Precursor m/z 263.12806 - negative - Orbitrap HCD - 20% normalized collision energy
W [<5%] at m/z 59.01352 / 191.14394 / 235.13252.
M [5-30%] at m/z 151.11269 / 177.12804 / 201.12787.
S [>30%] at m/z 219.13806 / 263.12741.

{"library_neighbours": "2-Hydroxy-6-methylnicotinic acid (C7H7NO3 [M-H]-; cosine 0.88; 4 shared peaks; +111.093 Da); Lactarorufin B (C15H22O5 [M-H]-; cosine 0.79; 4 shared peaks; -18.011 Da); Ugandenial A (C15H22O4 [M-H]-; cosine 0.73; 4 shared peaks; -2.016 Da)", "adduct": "[M-H]-", "candidate_formulas": "C10H21ClN4O2 (+0.1 ppm), C9H21N4O3P (+0.8 ppm), C13H22F2OS (-2.3 ppm), C8H17FN6O3 (+2.7 ppm), C15H20O4 (-3.1 ppm); 6 CHNOPSFCl formulas within 5 ppm", "formula": "C15H20O4", "fragments": "219.13806 C14H19O2-; 201.12787 C14H17O-; 177.12804 C12H17O-", "np_class": "Terpenoids; Sesquiterpenoids; Germacrane sesquiterpenoids", "smiles": "CC1=C2CC3OC3(C)CCC3OC3(C)CC2OC1=O", "reported_from": "Vepris unifoliolata, Smyrnium olusatrum"}
